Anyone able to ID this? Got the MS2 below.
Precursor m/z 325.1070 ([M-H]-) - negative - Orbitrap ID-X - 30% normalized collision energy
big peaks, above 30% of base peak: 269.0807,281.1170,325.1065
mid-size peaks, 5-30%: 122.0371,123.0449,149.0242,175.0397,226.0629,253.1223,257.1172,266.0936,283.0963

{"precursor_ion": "C19H17O5-", "neutral_losses": "CO2 (carbon dioxide) to 281.1170", "formula": "C19H18O5", "rdbe": "11", "smiles": "CC=C(C)c1cc(O)c(C)c2c1Oc1cc(O)cc(C)c1C(=O)O2", "name": "Unguinol", "main_genus": "Aspergillus"}
